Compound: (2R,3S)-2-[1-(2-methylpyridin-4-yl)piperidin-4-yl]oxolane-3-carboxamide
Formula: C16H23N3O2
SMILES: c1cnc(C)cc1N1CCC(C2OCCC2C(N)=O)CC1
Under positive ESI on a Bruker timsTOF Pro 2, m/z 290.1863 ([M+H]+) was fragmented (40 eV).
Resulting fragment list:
> 30 % at m/z 290.1871.
5–30 % at m/z 121.0768 / 122.0840 / 175.1235 / 205.1343 / 134.0854 / 147.0920.
≤ 5 % at m/z 273.1611 / 215.1548 / 135.0912 / 161.1078 / 93.0578 / 94.0653 / 177.1387.
CCS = 171.5
